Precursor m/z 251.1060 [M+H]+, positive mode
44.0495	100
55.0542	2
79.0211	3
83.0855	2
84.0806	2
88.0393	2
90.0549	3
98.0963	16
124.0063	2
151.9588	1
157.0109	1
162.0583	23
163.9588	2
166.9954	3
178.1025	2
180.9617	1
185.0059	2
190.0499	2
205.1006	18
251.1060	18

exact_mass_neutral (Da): 250.0987. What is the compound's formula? C9H18N2O4S. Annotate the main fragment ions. 205.1006 C8H17N2O2S+; 162.0583 C6H12NO2S+; 98.0963 C6H12N+; 44.0495 C2H6N+. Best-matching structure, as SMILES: CC1CCCCN1S(=O)(=O)N(C)CC(=O)O. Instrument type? Orbitrap ID-X. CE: NCE 20.
